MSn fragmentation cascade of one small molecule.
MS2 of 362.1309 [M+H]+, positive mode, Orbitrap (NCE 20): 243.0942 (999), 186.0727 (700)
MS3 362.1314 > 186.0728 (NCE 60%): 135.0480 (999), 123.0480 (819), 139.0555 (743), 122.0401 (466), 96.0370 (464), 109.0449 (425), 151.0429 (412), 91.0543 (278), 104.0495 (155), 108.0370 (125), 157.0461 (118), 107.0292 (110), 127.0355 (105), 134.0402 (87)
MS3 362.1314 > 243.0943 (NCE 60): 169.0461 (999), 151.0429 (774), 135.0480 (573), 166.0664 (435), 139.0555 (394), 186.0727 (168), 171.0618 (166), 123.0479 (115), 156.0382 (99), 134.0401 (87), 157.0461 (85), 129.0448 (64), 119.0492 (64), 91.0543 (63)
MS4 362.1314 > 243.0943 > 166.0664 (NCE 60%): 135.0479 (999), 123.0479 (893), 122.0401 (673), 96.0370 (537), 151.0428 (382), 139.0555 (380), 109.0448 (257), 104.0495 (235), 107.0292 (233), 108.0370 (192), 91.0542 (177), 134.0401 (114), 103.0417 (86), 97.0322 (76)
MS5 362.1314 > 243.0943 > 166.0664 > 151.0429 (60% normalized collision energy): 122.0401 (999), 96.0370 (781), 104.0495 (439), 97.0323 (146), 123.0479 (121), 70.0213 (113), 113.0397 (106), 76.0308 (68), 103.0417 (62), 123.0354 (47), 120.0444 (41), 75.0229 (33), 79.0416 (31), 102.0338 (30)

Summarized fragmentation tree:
C18H18F2N3O3+ -(C9H8N2O2)-> C9H10F2NO+
C18H18F2N3O3+ -(C7H5NO)-> C11H13F2N2O2+ -(C2H4FNO)-> C9H9FNO+ -(CH3)-> C8H6FNO+
formula: C18H17F2N3O3
smiles: COc1cc(F)c(C2CNC(=O)C2NC(=O)Nc2ccccc2)c(F)c1
